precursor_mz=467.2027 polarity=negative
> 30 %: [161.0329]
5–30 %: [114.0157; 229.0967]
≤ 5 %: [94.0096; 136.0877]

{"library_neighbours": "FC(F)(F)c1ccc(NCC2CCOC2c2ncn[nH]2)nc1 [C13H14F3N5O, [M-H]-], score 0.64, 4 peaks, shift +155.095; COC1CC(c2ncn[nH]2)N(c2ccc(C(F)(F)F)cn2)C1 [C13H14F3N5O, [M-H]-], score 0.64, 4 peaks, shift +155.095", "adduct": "[M+HCOO]-", "formula": "C20H25F3N6O", "fragments": "229.0967 C11H12F3N2-; 161.0329 C6H4F3N2-; 136.0877 C7H10N3-", "rdbe": "10", "smiles": "O=C(NCc1nnc2n1CCCCC2)C1CCN(c2ccc(C(F)(F)F)cn2)CC1", "instrument": "Bruker timsTOF Pro 2", "collision_energy": "60 eV", "ccs": "215.9"}
